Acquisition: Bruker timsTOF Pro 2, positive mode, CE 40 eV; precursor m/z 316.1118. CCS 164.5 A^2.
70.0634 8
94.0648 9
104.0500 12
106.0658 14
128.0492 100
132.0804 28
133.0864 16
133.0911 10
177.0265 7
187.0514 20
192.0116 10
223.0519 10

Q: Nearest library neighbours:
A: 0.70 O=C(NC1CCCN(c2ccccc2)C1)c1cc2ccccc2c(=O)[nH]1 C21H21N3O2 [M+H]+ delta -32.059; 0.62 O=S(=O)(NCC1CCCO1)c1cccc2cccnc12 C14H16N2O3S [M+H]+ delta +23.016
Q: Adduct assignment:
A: [M+H]+
Q: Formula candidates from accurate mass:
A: C16H14F5N (-0.4 ppm), C12H20ClF2NO4 (-1.2 ppm), C16H17N3O2S (+1.2 ppm), C11H12F3N7O (-3.2 ppm); 47 CHNOPSFCl formulas within 10 ppm
Q: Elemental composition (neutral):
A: C16H17N3O2S
Q: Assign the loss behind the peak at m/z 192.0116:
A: C7H12N2
Q: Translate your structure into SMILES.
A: CN(C(C)(C#N)C1CC1)S(=O)(=O)c1cccc2cccnc12
